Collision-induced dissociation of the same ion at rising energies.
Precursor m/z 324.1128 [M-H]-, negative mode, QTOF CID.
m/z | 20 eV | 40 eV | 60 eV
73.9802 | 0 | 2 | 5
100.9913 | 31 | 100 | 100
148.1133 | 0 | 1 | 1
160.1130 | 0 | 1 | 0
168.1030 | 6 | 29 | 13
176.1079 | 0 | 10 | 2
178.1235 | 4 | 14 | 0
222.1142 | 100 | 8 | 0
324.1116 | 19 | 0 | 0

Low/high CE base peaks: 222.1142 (C12H16NO3-) / 100.9913 (C3H2ClN2-).
fragments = 222.1142 C12H16NO3-, 178.1235 C11H16NO-, 168.1030 C9H14NO2-, 100.9913 C3H2ClN2-
formula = C15H20ClN3O3
smiles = O=C(O)C1CC2CCCCC2N1C(=O)CCn1cc(Cl)cn1
